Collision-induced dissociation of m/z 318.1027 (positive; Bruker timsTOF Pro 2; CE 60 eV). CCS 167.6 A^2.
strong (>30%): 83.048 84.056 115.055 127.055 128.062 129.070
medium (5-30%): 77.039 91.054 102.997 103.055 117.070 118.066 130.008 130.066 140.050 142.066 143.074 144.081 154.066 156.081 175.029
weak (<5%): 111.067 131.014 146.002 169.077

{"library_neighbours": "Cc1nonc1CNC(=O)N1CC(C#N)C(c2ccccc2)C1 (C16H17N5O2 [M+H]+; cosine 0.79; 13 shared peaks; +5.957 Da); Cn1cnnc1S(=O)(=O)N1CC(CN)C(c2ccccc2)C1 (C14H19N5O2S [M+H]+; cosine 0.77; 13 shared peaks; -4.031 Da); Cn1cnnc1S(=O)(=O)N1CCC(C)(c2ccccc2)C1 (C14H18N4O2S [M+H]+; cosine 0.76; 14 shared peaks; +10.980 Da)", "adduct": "[M+H]+", "candidate_formulas": "C14H15N5O2S (+2.5 ppm), C10H20FNO7S (+3.1 ppm), C11H19ClF3N3S (+4.4 ppm), C21H16ClN (-5.4 ppm); 56 CHNOPSFCl formulas within 10 ppm", "formula": "C14H15N5O2S", "fragments": "128.062 C10H8+; 115.055 C9H7+; 84.056 C3H6N3+", "groups": "nitrile, sulfonamide, benzene ring, pyrrolidine", "name": "(3S,4R)-1-[(4-methyl-4H-1,2,4-triazol-3-yl)sulfonyl]-4-phenylpyrrolidine-3-carbonitrile", "smiles": "Cn1cnnc1S(=O)(=O)N1CC(C#N)C(c2ccccc2)C1"}
